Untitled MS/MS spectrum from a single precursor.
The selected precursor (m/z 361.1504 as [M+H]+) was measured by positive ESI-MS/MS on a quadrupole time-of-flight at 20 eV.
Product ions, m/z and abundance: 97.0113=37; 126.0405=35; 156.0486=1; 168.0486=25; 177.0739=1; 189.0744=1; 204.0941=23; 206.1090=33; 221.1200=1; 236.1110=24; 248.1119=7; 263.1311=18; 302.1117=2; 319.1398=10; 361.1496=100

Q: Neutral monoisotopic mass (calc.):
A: 360.1420
Q: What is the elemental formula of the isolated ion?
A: C18H22FN4OS+
Q: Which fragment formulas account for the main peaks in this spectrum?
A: 236.1110 C13H18NOS+; 206.1090 C11H13FN3+; 168.0486 C8H10NOS+
Q: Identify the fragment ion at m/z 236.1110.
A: C13H18NOS+
Q: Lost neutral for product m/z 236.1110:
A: C5H4FN3
Q: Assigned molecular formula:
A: C18H21FN4OS
Q: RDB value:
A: 10
Q: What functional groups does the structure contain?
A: amide; aniline nitrogen; piperidine; thiophene; pyrimidine; aryl fluoride
Q: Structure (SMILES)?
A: CC(=O)N(Cc1ccsc1)C1CC12CCN(c1ncc(F)cn1)CC2
Q: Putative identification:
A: N-[6-(5-fluoropyrimidin-2-yl)-6-azaspiro[2.5]octan-1-yl]-N-[(thiophen-3-yl)methyl]acetamide
